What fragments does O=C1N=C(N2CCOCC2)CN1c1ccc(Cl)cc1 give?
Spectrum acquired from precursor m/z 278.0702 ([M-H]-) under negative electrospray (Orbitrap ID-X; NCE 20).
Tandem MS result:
abundant, above 30% of base peak at m/z 209.012 / 278.069.
low abundance, below 5% at m/z 41.998 / 208.004 / 234.043 / 235.064 / 248.059.
